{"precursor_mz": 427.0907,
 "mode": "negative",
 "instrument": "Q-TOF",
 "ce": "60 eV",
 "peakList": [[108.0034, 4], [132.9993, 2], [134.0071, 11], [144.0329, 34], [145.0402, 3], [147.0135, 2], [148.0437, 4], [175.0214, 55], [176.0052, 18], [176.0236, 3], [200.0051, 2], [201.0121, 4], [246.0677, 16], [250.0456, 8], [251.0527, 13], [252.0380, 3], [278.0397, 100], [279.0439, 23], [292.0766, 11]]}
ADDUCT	[M-H]-
FORMULA	C20H20N4O3S2
SMILES	O=C(Nc1nc(-c2ccccn2)cs1)c1cccc(S(=O)(=O)N2CCCCC2)c1
